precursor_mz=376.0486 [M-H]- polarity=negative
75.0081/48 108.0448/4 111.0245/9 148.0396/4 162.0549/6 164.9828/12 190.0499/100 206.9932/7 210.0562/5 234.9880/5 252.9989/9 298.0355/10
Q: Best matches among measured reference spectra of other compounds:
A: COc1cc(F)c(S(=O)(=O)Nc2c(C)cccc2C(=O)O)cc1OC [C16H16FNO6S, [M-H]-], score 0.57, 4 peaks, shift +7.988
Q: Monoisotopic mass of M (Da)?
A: 377.0556
Q: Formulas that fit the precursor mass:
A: C14H13F2NO9 (+0.1 ppm), C18H16FNO3S2 (+0.8 ppm), C15H12ClF4N3O2 (+1.2 ppm), C11H22ClFN3O2PS2 (-1.3 ppm), C10H15N7O5S2 (-4.6 ppm); 80 CHNOPSFCl formulas within 5 ppm
Q: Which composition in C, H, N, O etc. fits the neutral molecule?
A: C18H16FNO3S2
Q: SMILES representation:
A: O=C(COc1ccccc1F)NCC(O)c1ccc(-c2cccs2)s1
Q: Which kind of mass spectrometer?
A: Orbitrap ID-X
Q: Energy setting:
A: 15% (normalized)
